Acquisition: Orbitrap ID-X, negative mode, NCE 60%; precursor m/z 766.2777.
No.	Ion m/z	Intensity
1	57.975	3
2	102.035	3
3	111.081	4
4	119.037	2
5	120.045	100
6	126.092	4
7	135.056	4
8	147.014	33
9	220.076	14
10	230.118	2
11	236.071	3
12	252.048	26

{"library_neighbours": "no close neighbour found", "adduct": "[M+HCOO]-", "formula": "C41H43N3O7S", "precursor_ion": "C42H44N3O9S-", "class": "Organoheterocyclic compounds > Azoles > Oxazoles", "name": "Tubacin", "smiles": "O=C(CCCCCCC(=O)Nc1ccc(C2OC(CSc3nc(-c4ccccc4)c(-c4ccccc4)o3)CC(c3ccc(CO)cc3)O2)cc1)NO"}
